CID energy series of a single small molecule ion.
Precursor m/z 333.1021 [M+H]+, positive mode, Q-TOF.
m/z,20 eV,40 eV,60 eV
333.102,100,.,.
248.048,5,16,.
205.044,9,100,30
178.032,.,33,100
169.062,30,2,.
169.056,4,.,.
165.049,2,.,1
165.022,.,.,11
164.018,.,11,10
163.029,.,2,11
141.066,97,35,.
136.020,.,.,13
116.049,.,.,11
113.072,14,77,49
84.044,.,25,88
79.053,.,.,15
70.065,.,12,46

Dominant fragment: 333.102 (C15H17N4O3S+) at low energy, 178.032 (C9H8NOS+) at high energy.
{"fragments": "248.048 C11H10N3O2S+, 205.044 C10H9N2OS+, 178.032 C9H8NOS+, 169.062 C7H9N2O3+, 164.018 C8H6NOS+, 141.066 C6H9N2O2+, 136.020 C7H6NS+, 113.072 C5H9N2O+", "formula": "C15H16N4O3S", "smiles": "CC1(C)NC(=O)N(CC(=O)Nc2sc3c(c2C#N)CCC3)C1=O", "name": "N-{3-cyano-4H,5H,6H-cyclopenta[b]thiophen-2-yl}-2-(4,4-dimethyl-2,5-dioxoimidazolidin-1-yl)acetamide"}
